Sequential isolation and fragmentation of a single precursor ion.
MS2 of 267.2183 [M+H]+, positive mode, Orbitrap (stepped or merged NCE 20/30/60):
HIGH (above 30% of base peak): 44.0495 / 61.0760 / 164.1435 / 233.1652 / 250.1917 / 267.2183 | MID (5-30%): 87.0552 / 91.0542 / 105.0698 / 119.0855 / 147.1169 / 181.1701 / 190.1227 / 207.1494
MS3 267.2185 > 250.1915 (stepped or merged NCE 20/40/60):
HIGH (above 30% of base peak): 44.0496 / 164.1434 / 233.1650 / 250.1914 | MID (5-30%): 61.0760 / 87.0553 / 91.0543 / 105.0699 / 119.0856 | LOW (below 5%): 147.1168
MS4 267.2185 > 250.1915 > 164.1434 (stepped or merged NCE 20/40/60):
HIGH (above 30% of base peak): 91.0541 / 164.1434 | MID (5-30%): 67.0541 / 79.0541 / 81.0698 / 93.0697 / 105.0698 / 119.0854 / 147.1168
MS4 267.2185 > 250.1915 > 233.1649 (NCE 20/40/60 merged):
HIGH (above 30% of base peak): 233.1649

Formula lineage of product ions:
C14H27N4O+ -(H3N)-> C14H24N3O+ -(C3H6N2O)-> C11H18N+
C14H27N4O+ -(H3N)-> C14H24N3O+ -(H3N)-> C14H21N2O+
1. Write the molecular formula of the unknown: C14H26N4O
2. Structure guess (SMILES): NCCNC(=O)NCC1(N)C2CC3CC(C2)CC1C3
